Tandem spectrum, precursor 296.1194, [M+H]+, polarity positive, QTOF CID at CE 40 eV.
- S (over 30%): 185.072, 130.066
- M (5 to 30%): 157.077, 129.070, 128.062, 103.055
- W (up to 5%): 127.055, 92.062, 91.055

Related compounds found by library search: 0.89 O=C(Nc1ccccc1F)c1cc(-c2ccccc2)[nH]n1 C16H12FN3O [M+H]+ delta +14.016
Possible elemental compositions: C17H14FN3O (+0.1 ppm), C9H21N5O2S2 (-5.2 ppm), C17H17N3S (-7.4 ppm), C11H16F3N3O3 (-7.6 ppm), C7H18ClN9S (+9.1 ppm); 31 CHNOPSFCl formulas within 10 ppm
Determine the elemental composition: C17H14FN3O
What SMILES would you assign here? Cc1ccc(-c2cc(C(=O)Nc3ccccc3F)[nH]n2)cc1
